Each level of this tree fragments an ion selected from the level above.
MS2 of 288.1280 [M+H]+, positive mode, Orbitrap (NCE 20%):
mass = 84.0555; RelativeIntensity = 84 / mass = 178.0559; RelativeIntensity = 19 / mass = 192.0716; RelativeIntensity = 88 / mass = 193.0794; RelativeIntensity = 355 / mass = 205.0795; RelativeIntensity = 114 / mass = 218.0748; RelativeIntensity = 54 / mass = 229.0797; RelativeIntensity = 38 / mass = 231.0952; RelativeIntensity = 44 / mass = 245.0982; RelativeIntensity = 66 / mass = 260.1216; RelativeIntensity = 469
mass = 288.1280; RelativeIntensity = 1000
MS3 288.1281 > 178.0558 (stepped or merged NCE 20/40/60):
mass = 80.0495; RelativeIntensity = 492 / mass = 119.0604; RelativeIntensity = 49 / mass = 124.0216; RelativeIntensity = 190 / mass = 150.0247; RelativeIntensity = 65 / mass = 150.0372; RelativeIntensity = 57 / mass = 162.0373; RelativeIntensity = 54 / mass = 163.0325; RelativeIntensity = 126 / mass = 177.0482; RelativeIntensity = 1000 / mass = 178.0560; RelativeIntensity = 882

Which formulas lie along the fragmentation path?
C14H18N5S+ -(C5H8N3)-> C9H10N2S+
1. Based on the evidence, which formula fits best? C14H17N5S
2. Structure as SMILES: CC(C)c1nc2ccc(NCc3cnnn3C)cc2s1
